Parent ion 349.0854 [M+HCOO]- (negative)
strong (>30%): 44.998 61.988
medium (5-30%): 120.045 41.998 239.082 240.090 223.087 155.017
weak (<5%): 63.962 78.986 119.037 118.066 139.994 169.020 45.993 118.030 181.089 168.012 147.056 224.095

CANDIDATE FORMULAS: C10H17ClN6OS (-0.4 ppm), C12H14F2N2O5 (+0.4 ppm), C15H16N2O3S (-3.2 ppm), C12H18Cl2N4O (+4.7 ppm); 29 CHNOPSFCl formulas within 5 ppm
FORMULA: C15H16N2O3S
PRECURSOR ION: C16H17N2O5S-
FRAGMENTS: 223.087 C14H11N2O-; 120.045 C7H6NO-; 41.998 CNO-
DIAGNOSTIC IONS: 41.998 = cyanate
SMILES: CS(=O)(=O)c1ccc(NCc2ccc(C(N)=O)cc2)cc1
INSTRUMENT: Orbitrap ID-X
COLLISION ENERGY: 60% (normalized)
